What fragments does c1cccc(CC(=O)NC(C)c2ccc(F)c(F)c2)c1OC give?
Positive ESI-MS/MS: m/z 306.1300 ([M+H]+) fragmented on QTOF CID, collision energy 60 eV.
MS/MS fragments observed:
65.039 3 (C5H5+)
75.023 11 (C6H3+)
77.039 3 (C6H5+)
91.054 100 (C7H7+)
93.070 4 (C7H9+)
95.029 4 (C6H4F+)
101.039 56 (C8H5+)
115.036 10 (C6H5F2+)
119.029 3 (C8H4F+)
121.045 14 (C8H6F+)
121.065 7
139.036 6 (C8H5F2+)
141.052 18 (C8H7F2+)
